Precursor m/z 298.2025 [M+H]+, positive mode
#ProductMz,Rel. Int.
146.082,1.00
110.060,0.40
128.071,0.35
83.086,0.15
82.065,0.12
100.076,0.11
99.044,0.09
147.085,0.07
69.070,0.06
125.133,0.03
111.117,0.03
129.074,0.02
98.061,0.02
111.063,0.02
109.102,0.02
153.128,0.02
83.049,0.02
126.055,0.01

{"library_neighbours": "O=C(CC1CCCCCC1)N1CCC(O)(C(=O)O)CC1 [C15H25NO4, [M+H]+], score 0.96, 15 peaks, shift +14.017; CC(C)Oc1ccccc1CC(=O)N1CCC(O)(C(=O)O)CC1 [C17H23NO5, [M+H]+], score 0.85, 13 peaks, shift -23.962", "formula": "C16H27NO4", "rdbe": "4", "smiles": "CC1(C)CCC(CC(=O)N2CCC(O)(C(=O)O)CC2)CC1", "instrument": "Bruker timsTOF Pro 2", "collision_energy": "40 eV", "ccs": "177.2"}
